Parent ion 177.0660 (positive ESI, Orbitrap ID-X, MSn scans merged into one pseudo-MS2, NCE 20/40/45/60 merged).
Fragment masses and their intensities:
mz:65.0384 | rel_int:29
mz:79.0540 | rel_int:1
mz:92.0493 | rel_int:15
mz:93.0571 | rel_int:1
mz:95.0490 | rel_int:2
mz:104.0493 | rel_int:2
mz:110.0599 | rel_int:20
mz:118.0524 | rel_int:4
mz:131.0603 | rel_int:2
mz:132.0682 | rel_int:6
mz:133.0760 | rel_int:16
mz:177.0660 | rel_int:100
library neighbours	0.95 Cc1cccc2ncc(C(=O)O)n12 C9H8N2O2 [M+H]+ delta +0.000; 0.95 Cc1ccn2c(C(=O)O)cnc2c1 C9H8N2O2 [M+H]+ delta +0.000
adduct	[M+H]+
neutral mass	176.0586
formula	C9H8N2O2
fragments	133.0760 C8H9N2+, 132.0682 C8H8N2+, 118.0524 C7H6N2+
smiles	Cc1ccc2ncc(C(=O)O)n2c1
